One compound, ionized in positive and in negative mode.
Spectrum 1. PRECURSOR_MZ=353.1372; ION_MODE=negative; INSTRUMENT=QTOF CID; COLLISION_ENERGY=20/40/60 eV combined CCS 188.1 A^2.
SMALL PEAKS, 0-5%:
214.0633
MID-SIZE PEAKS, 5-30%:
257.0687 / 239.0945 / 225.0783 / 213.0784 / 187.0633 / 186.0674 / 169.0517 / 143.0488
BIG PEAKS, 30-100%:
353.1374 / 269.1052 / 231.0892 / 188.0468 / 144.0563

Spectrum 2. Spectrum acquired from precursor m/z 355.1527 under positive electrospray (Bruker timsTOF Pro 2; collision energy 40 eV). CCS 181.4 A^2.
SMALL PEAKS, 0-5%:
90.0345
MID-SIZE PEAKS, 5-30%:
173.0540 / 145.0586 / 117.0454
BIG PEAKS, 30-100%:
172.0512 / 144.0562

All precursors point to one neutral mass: 354.1445 from 353.1372 as [M-H]-, 354.1454 from 355.1527 as [M+H]+.
Which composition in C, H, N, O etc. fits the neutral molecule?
C17H18N6O3
Can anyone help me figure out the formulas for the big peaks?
from the [M+H]+ precursor, 172.0512 C9H6N3O+; 144.0562 C8H6N3+; 117.0454 C7H5N2+
Q: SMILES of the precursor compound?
Cc1noc(C2C(C)OCCN2C(=O)c2cccc(-c3ncn[nH]3)c2)n1
What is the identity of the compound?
(2R,3S)-2-methyl-3-(3-methyl-1,2,4-oxadiazol-5-yl)-4-[3-(1H-1,2,4-triazol-5-yl)benzoyl]morpholine
